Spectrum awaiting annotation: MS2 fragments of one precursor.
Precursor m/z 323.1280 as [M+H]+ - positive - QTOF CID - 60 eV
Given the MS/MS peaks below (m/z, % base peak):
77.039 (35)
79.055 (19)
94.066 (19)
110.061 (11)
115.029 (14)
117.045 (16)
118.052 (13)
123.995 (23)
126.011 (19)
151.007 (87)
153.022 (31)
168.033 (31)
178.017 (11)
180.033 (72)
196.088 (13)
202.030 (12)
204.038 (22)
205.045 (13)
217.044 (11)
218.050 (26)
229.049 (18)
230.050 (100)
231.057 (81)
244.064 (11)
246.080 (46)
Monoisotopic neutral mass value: 322.1197. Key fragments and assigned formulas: 246.080 C13H13ClN3+; 230.050 C12H9ClN3+; 218.050 C11H9ClN3+; 180.033 C8H7ClN3+; 168.033 C7H7ClN3+; 153.022 C7H6ClN2+; 151.007 C7H4ClN2+; 77.039 C6H5+. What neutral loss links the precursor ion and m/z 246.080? C2H7NO2. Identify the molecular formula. C15H19ClN4O2. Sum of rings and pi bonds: 8. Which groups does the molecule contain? amide, alcohol, aniline nitrogen, nitrile, pyridine, piperidine, aryl chloride. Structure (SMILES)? CNC(=O)CC1(O)CCCN(c2ncc(Cl)c(C)c2C#N)C1.
